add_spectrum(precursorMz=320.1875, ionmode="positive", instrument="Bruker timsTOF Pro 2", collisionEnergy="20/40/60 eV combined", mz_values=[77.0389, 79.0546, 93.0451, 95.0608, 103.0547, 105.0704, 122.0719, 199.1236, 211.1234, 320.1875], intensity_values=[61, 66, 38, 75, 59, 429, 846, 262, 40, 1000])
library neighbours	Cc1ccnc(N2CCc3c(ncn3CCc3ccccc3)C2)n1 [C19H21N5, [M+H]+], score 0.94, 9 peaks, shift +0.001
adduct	[M+H]+
formula	C19H21N5
precursor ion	C19H22N5+
diagnostic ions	77.0389 = phenyl
groups	benzene ring; imidazole; pyrimidine
smiles	Cc1cc(N2CCc3c(ncn3CCc3ccccc3)C2)ncn1
